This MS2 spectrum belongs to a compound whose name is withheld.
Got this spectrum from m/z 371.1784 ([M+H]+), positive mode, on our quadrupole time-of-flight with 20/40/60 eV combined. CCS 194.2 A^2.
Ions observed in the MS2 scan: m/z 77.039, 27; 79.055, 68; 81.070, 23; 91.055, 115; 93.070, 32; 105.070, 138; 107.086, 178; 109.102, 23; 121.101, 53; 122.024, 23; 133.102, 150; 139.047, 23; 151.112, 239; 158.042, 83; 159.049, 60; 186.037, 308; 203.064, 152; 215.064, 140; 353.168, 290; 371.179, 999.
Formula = C18H24F2N2O4
Smiles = O=C(NCC1CCC2(CCOCC2)C1O)c1ccnc(OCC(F)F)c1
